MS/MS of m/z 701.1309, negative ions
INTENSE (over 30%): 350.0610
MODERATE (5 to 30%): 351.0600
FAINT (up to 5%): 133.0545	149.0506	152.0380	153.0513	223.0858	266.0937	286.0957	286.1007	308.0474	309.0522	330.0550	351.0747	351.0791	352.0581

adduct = [2M-H]-
formula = C15H14FN3O4S
smiles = CC(=O)Nc1ccc(S(=O)(=O)Nc2ccc(C(N)=O)cc2F)cc1
name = 4-(4-acetamidobenzenesulfonamido)-3-fluorobenzamide
instrument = Bruker timsTOF Pro 2
collision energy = 60 eV
ccs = 242.9
